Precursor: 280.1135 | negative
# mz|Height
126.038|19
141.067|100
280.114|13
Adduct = [M-H]-
Formula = C13H19N3O2S
Fragments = 141.067 C6H9N2O2-, 126.038 C6H8NS-
Smiles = CCc1cnc(CCNC(=O)C2CCC(=O)N2C)s1
Instrument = Bruker timsTOF Pro 2
Collision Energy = 20 eV
Ccs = 168.7
